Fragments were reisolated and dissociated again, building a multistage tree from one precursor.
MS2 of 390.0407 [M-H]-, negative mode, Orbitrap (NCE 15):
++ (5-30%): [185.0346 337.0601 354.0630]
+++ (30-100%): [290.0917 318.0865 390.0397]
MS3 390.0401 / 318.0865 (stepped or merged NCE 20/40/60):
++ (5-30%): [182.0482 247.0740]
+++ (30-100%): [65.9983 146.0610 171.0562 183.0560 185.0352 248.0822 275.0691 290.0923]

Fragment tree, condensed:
C18H14Cl2N3O3-, minus Cl2H2 gives C18H12N3O3-
Q: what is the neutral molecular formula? C18H15Cl2N3O3
Propose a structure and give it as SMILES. Cc1noc(C)c1-c1cc(Cl)c(Nc2ccccc2C(=O)NO)c(Cl)c1
